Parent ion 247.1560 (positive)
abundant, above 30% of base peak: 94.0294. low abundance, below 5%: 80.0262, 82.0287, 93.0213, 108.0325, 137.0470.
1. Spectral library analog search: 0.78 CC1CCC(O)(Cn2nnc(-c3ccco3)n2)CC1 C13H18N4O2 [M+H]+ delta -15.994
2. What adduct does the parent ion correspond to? [M+H]+
3. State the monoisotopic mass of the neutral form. 246.1481
4. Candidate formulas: C10H19FN4O2 (-2.0 ppm), C13H18N4O (+2.7 ppm), C12H23ClN2O (-4.7 ppm); 7 CHNOPSFCl formulas within 10 ppm
5. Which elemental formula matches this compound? C13H18N4O
6. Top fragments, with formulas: 137.0470 C5H5N4O+; 93.0213 C3HN4+
7. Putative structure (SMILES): C1CCCCCC1Cn1nnc(-c2ccco2)n1
8. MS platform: Bruker timsTOF Pro 2
9. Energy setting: 60 eV
10. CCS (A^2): 159.8
